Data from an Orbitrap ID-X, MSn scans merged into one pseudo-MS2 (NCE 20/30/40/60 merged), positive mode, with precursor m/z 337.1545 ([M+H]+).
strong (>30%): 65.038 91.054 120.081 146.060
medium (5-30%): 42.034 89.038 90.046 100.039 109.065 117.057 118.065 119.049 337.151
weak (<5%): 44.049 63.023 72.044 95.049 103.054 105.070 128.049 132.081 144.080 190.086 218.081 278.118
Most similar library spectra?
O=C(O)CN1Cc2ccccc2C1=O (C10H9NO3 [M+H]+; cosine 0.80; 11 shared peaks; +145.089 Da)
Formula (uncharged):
C20H20N2O3
Key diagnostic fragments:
91.054 = benzyl/tropylium
Top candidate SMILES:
CN1C(=O)COC(C(=O)N2Cc3ccccc3C2)C1c1ccccc1
